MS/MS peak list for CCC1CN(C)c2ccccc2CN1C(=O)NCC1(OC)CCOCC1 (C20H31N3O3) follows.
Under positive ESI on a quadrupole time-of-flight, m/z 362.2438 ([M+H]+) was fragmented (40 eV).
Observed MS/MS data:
174.128	100
191.155	73
217.134	45
122.097	38
134.097	30
159.105	24
120.081	19
162.124	18
121.089	15
211.145	12
70.066	9
145.088	9
132.081	8
146.096	7
97.065	6
158.097	6
144.081	6
148.113	5
107.074	4
202.110	3
